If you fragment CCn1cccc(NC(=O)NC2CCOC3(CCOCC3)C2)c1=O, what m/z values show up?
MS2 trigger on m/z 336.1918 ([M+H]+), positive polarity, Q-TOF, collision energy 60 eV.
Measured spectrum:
# Large (over 30%)
93.045 [C5H5N2+] 111.055 [C5H7N2O+] 137.035 [C6H5N2O2+] 139.087 [C7H11N2O+]
# Medium (5 to 30%)
66.034 [C4H4N+] 91.029 [C5H3N2+] 94.064 [C6H8N+] 109.039 [C5H5N2O+] 110.049 [C5H6N2O+] 119.026 [C6H3N2O+] 155.060 165.064 165.068 171.056
# Small (up to 5%)
83.061 [C4H7N2+] 96.079
Collision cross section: 187.6
